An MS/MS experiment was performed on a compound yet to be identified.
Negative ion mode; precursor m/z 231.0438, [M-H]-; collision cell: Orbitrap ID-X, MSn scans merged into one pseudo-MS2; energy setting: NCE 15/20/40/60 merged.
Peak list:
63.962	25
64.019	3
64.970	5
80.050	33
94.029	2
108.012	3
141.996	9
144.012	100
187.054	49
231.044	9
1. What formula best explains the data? C8H12N2O4S
2. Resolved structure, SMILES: CN(C)S(=O)(=O)c1cc(C(=O)O)n(C)c1
